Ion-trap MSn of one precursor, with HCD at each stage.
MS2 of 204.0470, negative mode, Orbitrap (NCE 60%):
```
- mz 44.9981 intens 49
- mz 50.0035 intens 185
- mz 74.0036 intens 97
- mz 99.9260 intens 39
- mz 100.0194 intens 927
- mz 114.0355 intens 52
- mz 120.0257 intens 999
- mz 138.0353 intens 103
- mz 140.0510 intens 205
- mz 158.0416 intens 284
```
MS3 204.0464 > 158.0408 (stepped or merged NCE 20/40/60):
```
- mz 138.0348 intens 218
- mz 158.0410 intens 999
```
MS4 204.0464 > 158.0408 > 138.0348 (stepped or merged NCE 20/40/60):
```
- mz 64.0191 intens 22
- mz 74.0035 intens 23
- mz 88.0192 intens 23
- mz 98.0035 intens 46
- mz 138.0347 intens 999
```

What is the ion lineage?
C11H7FNO2- -(CH2O2)-> C10H5FN- -(FH)-> C10H4N-
{"adduct": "[M-H]-", "formula": "C11H8FNO2", "smiles": "N#Cc1cc(F)cc(C2(C(=O)O)CC2)c1"}
